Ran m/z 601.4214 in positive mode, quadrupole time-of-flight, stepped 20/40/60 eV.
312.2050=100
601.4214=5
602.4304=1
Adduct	[2M+Na]+
Formula	C17H27N3O
Fragments	312.2050 C17H27N3NaO+
